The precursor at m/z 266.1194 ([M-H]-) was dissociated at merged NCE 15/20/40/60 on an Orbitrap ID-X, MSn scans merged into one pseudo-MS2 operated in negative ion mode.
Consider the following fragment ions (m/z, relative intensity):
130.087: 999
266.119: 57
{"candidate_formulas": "C11H23Cl2N3 (-0.8 ppm), C14H18FNO3 (-1.5 ppm), C17H17NO2 (+2.8 ppm); 9 CHNOPSFCl formulas within 5 ppm", "formula": "C14H18FNO3", "fragments": "130.087 C6H12NO2-", "rdbe": "6", "smiles": "CCC(C)N(CC(=O)O)C(=O)Cc1ccccc1F"}
